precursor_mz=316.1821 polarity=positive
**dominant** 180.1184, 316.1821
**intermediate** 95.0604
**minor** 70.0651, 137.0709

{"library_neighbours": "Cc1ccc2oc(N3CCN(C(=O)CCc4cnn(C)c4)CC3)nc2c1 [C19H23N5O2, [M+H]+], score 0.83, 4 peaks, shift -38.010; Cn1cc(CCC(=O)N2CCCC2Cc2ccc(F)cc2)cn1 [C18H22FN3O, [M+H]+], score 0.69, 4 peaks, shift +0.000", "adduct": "[M+H]+", "formula": "C18H22FN3O", "fragments": "180.1184 C11H15FN+, 95.0604 C5H7N2+, 70.0651 C4H8N+", "smiles": "Cn1cc(CCC(=O)N2CCCC2Cc2cccc(F)c2)cn1", "instrument": "Orbitrap ID-X", "collision_energy": "NCE 20%"}
